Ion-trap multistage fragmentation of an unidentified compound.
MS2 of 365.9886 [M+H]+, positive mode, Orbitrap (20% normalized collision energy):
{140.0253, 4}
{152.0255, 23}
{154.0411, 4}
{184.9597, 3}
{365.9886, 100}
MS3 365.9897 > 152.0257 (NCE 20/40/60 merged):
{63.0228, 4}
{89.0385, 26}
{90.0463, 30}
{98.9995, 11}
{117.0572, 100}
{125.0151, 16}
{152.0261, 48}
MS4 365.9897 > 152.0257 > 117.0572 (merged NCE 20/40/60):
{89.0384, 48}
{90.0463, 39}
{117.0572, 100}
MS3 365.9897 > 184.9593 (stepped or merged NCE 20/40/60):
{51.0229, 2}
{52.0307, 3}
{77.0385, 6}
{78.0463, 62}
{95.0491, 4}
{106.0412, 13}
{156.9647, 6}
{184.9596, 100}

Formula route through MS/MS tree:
C16H14BrClNO2+ -(C8H7BrO2)-> C8H7ClN+ -(Cl)-> C8H7N+
C16H14BrClNO2+ -(C9H8ClNO)-> C7H6BrO+
Formula: C16H13BrClNO2
Smiles: Cc1cccc(Cl)c1N1Cc2cc(Br)ccc2OCC1=O
